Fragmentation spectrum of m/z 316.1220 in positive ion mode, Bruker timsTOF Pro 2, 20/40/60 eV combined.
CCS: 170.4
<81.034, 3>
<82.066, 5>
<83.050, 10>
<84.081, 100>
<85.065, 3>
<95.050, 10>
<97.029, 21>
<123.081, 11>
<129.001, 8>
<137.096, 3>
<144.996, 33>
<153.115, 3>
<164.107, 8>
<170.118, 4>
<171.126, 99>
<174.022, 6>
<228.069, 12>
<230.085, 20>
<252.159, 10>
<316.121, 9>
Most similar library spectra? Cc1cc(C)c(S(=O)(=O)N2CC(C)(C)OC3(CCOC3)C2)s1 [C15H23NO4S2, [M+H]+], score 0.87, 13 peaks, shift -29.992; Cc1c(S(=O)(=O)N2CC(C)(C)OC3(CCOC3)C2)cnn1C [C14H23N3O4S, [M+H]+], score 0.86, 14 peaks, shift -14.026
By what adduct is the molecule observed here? [M+H]+
Proposed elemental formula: C14H21NO5S
Precursor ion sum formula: C14H22NO5S+
Lost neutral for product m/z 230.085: C4H6O2
Which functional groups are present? sulfonamide; morpholine; furan
Compound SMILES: C1N(S(=O)(=O)c2ccc(C)o2)CC2(CCOC2)OC1(C)C
Chemical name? 7,7-dimethyl-9-[(5-methylfuran-2-yl)sulfonyl]-2,6-dioxa-9-azaspiro[4.5]decane
